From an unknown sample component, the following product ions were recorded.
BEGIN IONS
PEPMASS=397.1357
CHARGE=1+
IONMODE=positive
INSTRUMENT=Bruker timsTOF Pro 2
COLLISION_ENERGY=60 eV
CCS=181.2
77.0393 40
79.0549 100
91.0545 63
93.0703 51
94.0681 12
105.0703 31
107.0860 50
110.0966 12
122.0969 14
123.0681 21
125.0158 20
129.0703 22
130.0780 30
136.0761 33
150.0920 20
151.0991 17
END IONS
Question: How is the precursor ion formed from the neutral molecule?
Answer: [M+H]+
Question: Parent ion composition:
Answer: C19H26ClN2O3S+
Question: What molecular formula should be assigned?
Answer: C19H25ClN2O3S
Question: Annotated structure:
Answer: C1CC1(CNC(=O)N1CCCC2(CCS(=O)(=O)C2)C1)c1cccc(Cl)c1
